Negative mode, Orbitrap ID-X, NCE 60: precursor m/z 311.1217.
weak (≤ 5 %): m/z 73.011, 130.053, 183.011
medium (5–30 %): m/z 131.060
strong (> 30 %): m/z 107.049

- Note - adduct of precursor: [M-H]-
- Which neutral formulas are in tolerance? C16H22FO3P (-0.3 ppm), C12H23Cl2FN4 (+1.9 ppm), C13H20F4N2S (+2.1 ppm), C18H20N2OS (-2.1 ppm), C14H23ClF2O3 (-4.5 ppm); 20 CHNOPSFCl formulas within 5 ppm
- What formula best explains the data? C18H20N2OS
- Write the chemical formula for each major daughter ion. 131.060 C8H7N2-; 107.049 C7H7O-
- Molecular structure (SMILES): Cc1cccc(OCCCSCc2nc3ccccc3[nH]2)c1
